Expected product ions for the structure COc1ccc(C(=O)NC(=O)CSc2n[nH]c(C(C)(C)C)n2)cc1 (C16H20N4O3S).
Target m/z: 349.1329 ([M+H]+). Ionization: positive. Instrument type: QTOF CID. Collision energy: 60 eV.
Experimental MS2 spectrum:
mz,intensity,formula
77.0385,83,C6H5+
79.0540,7,C6H7+
92.0257,36,
107.0493,41,C7H7O+
119.0370,11,
134.0604,70,C8H8NO+
135.0443,100,C8H7O2+
